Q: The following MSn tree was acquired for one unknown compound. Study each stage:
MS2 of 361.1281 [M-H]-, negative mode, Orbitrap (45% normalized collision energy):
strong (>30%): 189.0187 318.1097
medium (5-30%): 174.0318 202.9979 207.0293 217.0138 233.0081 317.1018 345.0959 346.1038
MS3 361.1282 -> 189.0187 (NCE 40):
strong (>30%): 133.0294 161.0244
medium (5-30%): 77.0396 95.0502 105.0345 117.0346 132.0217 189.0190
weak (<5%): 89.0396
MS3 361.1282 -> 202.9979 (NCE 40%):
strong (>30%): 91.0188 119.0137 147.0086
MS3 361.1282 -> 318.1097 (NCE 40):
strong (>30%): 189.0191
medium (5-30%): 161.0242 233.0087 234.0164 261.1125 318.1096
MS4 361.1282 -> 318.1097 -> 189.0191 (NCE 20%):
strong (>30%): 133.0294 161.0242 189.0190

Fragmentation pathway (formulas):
C19H21O7- -(C9H16O3)-> C10H5O4-
C19H21O7- -(C2H3O)-> C17H18O6- -(C7H13O2)-> C10H5O4-
Question: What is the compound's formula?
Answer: C19H22O7
Question: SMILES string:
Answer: C(CCC)CCOC(=O)c1cc(=O)c(O)c2c(O)c(O)c(OC)cc2c1
Question: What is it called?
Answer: CU-CPT22
